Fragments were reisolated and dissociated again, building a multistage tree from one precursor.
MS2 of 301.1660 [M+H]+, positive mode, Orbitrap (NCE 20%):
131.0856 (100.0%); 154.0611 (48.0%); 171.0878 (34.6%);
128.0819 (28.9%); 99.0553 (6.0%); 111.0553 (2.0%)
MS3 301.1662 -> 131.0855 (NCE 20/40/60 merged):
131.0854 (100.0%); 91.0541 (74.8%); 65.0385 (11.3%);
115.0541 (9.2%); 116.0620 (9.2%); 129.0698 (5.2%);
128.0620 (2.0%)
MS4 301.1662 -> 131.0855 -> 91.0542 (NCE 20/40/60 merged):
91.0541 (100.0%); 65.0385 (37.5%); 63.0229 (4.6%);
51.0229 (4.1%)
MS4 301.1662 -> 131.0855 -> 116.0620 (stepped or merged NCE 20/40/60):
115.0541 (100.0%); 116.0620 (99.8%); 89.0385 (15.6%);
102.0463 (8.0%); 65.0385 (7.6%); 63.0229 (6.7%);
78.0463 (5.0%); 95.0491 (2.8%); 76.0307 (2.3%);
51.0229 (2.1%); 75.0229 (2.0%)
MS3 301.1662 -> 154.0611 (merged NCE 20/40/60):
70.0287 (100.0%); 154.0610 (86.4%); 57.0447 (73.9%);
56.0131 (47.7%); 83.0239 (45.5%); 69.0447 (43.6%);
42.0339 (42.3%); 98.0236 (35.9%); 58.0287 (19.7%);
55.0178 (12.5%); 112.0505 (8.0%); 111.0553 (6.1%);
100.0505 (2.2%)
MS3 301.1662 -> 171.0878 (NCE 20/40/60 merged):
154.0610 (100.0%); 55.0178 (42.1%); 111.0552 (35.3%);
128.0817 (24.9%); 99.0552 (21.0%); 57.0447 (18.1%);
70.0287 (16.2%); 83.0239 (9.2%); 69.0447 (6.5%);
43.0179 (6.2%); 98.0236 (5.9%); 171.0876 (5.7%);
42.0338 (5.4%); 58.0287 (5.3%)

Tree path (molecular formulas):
C16H21N4O2+ -(C6H10N4O2)-> C10H11+ -(C3H4)-> C7H7+
C16H21N4O2+ -(C6H10N4O2)-> C10H11+ -(CH3)-> C9H8+
C16H21N4O2+ -(C10H13N)-> C6H8N3O2+
C16H21N4O2+ -(C10H10)-> C6H11N4O2+
formula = C16H20N4O2
smiles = Cc1noc(CCNC(=O)NC2CCCc3ccccc32)n1
